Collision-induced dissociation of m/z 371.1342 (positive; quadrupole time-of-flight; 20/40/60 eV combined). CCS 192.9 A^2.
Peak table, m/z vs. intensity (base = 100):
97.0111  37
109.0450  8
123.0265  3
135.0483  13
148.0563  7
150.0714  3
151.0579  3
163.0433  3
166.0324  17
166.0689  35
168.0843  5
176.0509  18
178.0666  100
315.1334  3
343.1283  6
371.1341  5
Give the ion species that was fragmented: [M+H]+
So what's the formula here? C19H19FN4OS
Top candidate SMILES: Cc1cc(F)ccc1-n1cc(C(=O)N2CCC(c3ccsc3)CC2)nn1
Which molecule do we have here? 1-[1-(4-fluoro-2-methylphenyl)-1H-1,2,3-triazole-4-carbonyl]-4-(thiophen-3-yl)piperidine
